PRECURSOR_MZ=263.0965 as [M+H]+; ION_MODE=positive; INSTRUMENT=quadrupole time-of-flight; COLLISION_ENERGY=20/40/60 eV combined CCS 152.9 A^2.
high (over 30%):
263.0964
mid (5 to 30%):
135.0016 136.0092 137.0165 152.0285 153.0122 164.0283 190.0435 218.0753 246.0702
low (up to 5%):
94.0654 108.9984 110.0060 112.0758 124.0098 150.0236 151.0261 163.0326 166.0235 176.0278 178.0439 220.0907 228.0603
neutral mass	262.0888
formula	C12H14N4OS
precursor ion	C12H15N4OS+
fragments	164.0283 C7H6N3S+; 152.0285 C6H6N3S+; 136.0092 C6H4N2S+
smiles	s1ccc2ncnc(N3CCCC(C(N)=O)C3)c12
